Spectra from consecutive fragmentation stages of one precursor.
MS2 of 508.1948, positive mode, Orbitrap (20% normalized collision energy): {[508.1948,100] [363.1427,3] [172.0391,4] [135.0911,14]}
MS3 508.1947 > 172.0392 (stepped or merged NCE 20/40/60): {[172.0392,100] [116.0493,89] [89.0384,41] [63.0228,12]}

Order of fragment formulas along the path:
C27H25F3N5O2+ -(C17H19F3N4)-> C10H6NO2+
ADDUCT	[M+H]+
FORMULA	C27H24F3N5O2
CLASS	Anilides
SMILES	O=C(Nc1cc(C(F)(F)F)ccc1N1CCN(Cc2ccccn2)CC1)c1ccc(-c2ccncc2)o1
NAME	SPHINX31
